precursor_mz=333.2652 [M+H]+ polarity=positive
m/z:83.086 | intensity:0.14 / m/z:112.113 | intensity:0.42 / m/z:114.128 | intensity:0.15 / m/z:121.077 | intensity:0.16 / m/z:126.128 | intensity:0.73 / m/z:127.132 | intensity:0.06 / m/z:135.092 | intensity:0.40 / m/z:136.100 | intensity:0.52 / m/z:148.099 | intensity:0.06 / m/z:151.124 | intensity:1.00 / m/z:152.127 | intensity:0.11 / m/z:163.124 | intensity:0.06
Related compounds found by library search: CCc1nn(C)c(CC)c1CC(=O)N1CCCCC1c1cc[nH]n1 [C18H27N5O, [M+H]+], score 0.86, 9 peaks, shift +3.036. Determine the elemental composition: C19H32N4O. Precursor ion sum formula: C19H33N4O+. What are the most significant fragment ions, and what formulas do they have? 151.124 C9H15N2+, 136.100 C8H12N2+, 135.092 C8H11N2+, 126.128 C8H16N+, 121.077 C7H9N2+, 114.128 C7H16N+, 112.113 C7H14N+, 83.086 C6H11+. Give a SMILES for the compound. CC1CC(C)CN(C(=O)CN2CCc3c(nc(C(C)C)n3C)C2)C1. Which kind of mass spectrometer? Bruker timsTOF Pro 2. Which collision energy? 60 eV. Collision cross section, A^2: 189.8.
